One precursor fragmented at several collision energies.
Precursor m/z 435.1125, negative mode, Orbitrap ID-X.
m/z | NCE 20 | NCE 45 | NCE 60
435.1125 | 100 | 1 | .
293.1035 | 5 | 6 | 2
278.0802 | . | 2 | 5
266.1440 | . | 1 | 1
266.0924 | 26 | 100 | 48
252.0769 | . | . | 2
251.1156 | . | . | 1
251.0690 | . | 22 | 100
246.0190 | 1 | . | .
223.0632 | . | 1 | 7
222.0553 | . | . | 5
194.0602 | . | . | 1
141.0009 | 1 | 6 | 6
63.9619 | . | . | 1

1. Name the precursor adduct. [M-H]-
2. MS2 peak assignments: 266.0924 C15H12N3O2-
3. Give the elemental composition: C22H20N4O4S
4. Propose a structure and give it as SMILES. O=c1c2c(nc3cc(-c4ccc(OC)cc4)[nH]n13)CCN(S(=O)(=O)c1ccccc1)C2
